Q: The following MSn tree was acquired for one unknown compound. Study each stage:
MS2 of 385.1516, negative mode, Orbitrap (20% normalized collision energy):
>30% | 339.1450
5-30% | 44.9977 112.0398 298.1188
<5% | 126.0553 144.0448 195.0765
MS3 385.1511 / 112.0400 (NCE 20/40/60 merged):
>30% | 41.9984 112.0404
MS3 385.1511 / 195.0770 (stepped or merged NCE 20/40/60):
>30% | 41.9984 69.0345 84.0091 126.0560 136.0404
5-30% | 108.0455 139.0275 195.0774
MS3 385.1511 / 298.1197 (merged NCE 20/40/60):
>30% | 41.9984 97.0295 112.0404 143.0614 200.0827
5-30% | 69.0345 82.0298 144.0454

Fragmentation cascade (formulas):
C19H21N4O5-, minus C10H10N2O2 gives C9H11N2O3-
adduct: [M+HCOO]-
formula: C18H20N4O3
smiles: Cc1noc(C)c1CC(=O)NCC(O)c1ccc(-n2cccn2)cc1
name: 2-(3,5-dimethyl-1,2-oxazol-4-yl)-N-{2-hydroxy-2-[4-(1H-pyrazol-1-yl)phenyl]ethyl}acetamide
